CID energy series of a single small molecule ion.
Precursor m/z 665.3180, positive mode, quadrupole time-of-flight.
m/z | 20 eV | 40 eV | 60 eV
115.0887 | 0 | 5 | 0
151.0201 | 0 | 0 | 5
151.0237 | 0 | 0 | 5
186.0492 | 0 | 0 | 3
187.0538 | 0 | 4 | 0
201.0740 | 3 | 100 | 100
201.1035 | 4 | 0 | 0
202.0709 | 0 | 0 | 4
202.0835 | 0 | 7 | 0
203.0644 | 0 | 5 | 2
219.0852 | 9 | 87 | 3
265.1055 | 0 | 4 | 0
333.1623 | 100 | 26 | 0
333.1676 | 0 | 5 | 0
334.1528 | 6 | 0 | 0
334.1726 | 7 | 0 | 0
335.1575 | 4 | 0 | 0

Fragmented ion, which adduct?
[2M+H]+
Molecular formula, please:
C18H24N2O2S
Structure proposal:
Cc1ccc(SC2CCCC2)c(C(=O)N2CCNC(=O)CC2)c1
